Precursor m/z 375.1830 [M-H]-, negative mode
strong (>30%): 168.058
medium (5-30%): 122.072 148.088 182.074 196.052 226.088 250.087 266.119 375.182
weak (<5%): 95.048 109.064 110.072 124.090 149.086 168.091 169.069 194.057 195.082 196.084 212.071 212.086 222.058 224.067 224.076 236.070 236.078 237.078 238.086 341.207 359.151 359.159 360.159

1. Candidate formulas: C11H29FN6O5S (-0.4 ppm), C22H24N4O2 (+0.9 ppm), C16H28F4O5 (+7.9 ppm), C19H34ClO3P (-8.3 ppm), C20H34Cl2O2 (-8.8 ppm); 70 CHNOPSFCl formulas within 10 ppm
2. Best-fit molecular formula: C22H24N4O2
3. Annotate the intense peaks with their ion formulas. 266.119 C17H16NO2-; 226.088 C14H12NO2-; 224.076 C14H10NO2-; 122.072 C6H8N3-
4. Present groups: amide, methoxy, benzene ring
5. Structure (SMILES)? CCc1nc2n(n1)CC(NC(=O)c1ccc(OC)c(-c3ccccc3)c1)CC2
6. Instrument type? Bruker timsTOF Pro 2
7. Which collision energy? 40 eV
8. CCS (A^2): 216.2
